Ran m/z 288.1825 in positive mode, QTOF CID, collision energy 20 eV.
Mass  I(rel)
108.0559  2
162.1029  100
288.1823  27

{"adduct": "[M+H]+", "formula": "C15H21N5O", "name": "N-methyl-N-[(3-methyl-1,2-oxazol-5-yl)methyl]-1-(pyridazin-3-yl)piperidin-3-amine", "smiles": "Cc1cc(CN(C)C2CCCN(c3cccnn3)C2)on1"}
